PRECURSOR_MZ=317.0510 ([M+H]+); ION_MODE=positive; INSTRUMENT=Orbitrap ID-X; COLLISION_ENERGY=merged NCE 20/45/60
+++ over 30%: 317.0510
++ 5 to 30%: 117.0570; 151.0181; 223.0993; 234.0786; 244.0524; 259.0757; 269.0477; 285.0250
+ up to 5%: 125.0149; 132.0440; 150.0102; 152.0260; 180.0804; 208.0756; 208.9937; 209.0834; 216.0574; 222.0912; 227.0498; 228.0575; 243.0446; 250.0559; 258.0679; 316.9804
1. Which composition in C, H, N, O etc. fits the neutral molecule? C16H13ClN2OS
2. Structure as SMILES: c1(OC)ccccc1-n1c(-c2ccc(Cl)cc2)c[nH]c1=S
